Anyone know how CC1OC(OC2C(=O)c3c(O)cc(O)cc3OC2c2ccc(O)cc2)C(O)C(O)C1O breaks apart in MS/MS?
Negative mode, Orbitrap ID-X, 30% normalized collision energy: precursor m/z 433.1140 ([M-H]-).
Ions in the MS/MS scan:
59.0133 4 C2H3O2-
125.0237 6 C6H5O3-
151.0029 31 C7H3O4-
152.0108 6 C7H4O4-
169.0134 4 C7H5O5-
178.9977 91 C8H3O5-
180.0056 54 C8H4O5-
243.0653 2 C14H11O4-
259.0602 31 C14H11O5-
269.0445 100 C15H9O5-
286.0474 26 C15H10O6-
287.0553 44 C15H11O6-
433.1135 16 C21H21O10-
